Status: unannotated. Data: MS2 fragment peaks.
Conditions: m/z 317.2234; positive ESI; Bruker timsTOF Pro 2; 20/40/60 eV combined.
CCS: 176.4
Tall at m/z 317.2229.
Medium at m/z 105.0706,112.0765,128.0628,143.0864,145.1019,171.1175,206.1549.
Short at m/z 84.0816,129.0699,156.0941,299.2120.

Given [M+H]+, one obtains M = 317.2234 - 1.0073 = 316.2161 Da.
Formula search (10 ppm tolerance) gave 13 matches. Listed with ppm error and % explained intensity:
C19H28N2O2 +3.3 ppm, 100%
C9H26F2N8O2 +4.6 ppm, 57%
C14H26F2N6 -8.2 ppm, 34%
C12H25FN8O +8.2 ppm, 64%
C24H28 -9.4 ppm, 74%
Annotation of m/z 206.1549 as C13H20NO+ requires C19H28N2O2; C24H28 cannot supply it.
Consensus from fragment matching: C19H28N2O2 (+3.3 ppm error, RDBE 7).
Fragments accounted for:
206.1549 C13H20NO+, loss of C6H9NO
171.1175 C13H15+, loss of C6H14N2O2
145.1019 C11H13+, loss of C8H16N2O2
143.0864 C11H11+, loss of C8H18N2O2
129.0699 C10H9+, loss of C9H20N2O2
128.0628 C10H8+, loss of C9H21N2O2
112.0765 C6H10NO+, loss of C13H19NO
105.0706 C8H9+, loss of C11H20N2O2
84.0816 C5H10N+, loss of C14H19NO2
Substructures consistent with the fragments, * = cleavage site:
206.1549 *NCC1(c2ccccc2C)CCOCC1
112.0765 *C(=O)C1CCCC1N
84.0816 *C1CCCC1N
The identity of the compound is Cc1ccccc1C1(CNC(=O)C2CCCC2N)CCOCC1, formula C19H28N2O2.
